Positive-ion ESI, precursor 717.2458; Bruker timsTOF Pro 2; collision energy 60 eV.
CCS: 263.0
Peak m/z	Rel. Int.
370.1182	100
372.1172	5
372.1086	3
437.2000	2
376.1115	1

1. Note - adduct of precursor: [2M+Na]+
2. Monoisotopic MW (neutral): 347.1279
3. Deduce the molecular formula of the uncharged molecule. C15H20F3N3OS
